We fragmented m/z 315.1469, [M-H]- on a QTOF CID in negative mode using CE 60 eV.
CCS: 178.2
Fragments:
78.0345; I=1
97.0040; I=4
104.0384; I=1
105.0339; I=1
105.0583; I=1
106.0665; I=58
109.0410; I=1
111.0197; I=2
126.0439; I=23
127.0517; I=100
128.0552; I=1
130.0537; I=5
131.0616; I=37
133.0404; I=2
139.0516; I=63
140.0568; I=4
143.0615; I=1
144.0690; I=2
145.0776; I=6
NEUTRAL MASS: 316.1535
FRAGMENTS: 139.0516 C6H7N2O2-; 131.0616 C8H7N2-; 127.0517 C5H7N2O2-; 126.0439 C5H6N2O2-; 106.0665 C7H8N-
FORMULA: C16H20N4O3
GROUPS: amide; imide; urea; piperazine
SMILES: CCN1C(=O)C2CN(C(=O)c3cc[nH]c3C3CC3)CCN2C1=O
